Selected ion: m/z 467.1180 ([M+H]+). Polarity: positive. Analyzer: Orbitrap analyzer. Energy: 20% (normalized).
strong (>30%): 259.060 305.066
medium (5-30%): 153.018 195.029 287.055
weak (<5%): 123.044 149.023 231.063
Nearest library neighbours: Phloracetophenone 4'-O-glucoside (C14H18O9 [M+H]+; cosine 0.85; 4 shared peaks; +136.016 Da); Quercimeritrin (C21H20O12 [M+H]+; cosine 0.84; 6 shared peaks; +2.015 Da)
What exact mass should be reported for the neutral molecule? 466.1111
What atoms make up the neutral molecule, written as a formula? C21H22O12
Top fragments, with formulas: 305.066 C15H13O7+; 287.055 C15H11O6+; 259.060 C14H11O5+; 195.029 C9H7O5+; 153.018 C7H5O4+
What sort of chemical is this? Flavonoids
Predicted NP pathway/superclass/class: Shikimates and Phenylpropanoids / Flavonoids / Dihydroflavonols
Suggested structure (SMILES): O=C1c2c(O)cc(OC3OC(CO)C(O)C(O)C3O)cc2OC(c2ccc(O)c(O)c2)C1O
Compound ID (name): Taxifolin 7-glucoside
